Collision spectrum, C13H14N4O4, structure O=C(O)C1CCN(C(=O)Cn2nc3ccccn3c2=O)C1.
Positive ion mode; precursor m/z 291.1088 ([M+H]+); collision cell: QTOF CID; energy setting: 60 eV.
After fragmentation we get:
strong (>30%): 78.0341 [C5H4N+] 120.0322
medium (5-30%): 92.0373 148.0510 [C7H6N3O+] 169.0616 120.0565 [C6H6N3+] 93.0448 105.0453 121.0406
Ion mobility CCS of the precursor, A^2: 162.4
